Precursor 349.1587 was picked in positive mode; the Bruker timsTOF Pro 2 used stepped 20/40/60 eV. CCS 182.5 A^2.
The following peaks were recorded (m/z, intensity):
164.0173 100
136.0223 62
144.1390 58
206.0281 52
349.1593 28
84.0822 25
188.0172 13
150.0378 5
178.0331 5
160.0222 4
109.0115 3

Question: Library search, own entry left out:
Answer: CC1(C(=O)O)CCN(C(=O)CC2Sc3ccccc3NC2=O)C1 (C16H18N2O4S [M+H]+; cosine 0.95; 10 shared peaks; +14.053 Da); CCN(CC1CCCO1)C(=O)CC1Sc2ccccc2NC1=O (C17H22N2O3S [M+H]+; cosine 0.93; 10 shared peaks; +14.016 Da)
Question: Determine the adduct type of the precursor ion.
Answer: [M+H]+
Question: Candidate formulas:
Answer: C16H18F2N6O (+1.2 ppm), C12H23F3N2O6 (+1.7 ppm), C18H24N2O3S (+1.9 ppm), C12H24ClF3N4O2 (-7.4 ppm), C23H24OS (-9.7 ppm); 67 CHNOPSFCl formulas within 10 ppm
Question: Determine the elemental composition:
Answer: C18H24N2O3S
Question: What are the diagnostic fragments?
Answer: 84.0822 = tetrahydropyridinium (piperidine type)
Question: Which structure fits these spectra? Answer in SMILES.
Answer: CCCOC1CCCN(C(=O)CC2Sc3ccccc3NC2=O)C1
